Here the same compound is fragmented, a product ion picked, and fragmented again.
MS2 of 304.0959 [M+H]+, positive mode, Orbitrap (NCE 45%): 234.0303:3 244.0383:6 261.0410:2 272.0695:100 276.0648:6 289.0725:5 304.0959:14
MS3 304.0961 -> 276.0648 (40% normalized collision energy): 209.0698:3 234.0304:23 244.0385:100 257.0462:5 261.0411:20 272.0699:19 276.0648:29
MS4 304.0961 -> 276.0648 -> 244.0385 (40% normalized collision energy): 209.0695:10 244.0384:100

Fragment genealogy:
C14H15ClN5O+ -(C2H4)-> C12H11ClN5O+ -(CH4O)-> C11H7ClN5+
{"formula": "C14H14ClN5O", "smiles": "n1cnc(Nc2cc(Cl)ccc2OC)c2ncn(CC)c12"}
